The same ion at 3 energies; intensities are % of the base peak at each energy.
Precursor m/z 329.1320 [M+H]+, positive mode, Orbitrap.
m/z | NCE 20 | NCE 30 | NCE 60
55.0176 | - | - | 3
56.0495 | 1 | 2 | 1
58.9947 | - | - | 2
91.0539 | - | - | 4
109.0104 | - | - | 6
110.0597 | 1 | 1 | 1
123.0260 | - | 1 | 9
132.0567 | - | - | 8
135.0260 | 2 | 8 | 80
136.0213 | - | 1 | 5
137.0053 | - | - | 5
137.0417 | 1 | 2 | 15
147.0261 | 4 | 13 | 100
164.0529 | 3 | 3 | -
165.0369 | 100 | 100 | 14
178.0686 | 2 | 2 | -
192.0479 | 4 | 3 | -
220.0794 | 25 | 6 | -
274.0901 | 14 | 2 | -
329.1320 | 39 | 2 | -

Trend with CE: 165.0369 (C9H9OS+) dominant early, 147.0261 (C9H7S+) dominant late.
Molecular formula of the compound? C18H20N2O2S. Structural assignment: CCSc1ccccc1C(=O)N1CC(Oc2ccnc(C)c2)C1.
